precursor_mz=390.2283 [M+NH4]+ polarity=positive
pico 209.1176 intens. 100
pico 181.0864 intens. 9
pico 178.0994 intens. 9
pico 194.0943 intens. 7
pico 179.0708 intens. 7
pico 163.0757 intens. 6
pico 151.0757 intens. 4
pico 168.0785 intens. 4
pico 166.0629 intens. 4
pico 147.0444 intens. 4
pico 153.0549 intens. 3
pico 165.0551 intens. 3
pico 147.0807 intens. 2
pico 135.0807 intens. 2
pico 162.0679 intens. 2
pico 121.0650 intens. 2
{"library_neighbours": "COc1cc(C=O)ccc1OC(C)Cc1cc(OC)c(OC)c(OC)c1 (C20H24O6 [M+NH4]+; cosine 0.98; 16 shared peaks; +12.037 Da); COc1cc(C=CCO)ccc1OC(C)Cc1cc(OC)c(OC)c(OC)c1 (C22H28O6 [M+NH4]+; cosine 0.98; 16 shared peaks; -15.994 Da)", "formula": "C22H28O5", "class": "Benzenoids > Benzene and substituted derivatives > Phenylpropanes", "smiles": "C=CCc1ccc(OC(C)Cc2cc(OC)c(OC)c(OC)c2)c(OC)c1", "instrument": "Orbitrap ID-X", "collision_energy": "NCE 15/20/60 merged"}
